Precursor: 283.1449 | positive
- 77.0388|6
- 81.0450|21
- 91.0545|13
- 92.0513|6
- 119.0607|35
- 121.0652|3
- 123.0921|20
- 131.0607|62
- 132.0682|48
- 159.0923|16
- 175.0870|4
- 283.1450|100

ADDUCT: [M+H]+
CANDIDATE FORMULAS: C14H19FN2O3 (-1.2 ppm), C17H18N2O2 (+2.8 ppm), C16H23ClO2 (-3.7 ppm); 22 CHNOPSFCl formulas within 10 ppm
FORMULA: C17H18N2O2
FRAGMENTS: 175.0870 C10H11N2O+, 159.0923 C10H11N2+, 132.0682 C8H8N2+, 131.0607 C8H7N2+, 121.0652 C8H9O+, 119.0607 C7H7N2+, 91.0545 C7H7+, 77.0388 C6H5+
SMILES: Cc1ccc(OCC(O)Cn2cnc3ccccc32)cc1
INSTRUMENT: Bruker timsTOF Pro 2
COLLISION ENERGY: 20/40/60 eV combined
CCS: 168.5
